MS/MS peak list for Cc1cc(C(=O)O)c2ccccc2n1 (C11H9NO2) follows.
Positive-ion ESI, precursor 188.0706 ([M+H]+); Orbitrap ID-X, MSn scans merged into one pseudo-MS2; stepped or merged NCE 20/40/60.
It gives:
51.0229 18
63.0229 13
75.0229 29
77.0385 16 C6H5+
89.0385 21
95.0491 36
115.0542 64
128.0494 60 C9H6N+
143.0729 36 C10H9N+
144.0807 50 C10H10N+
160.0756 33 C10H10NO+
188.0705 100 C11H10NO2+
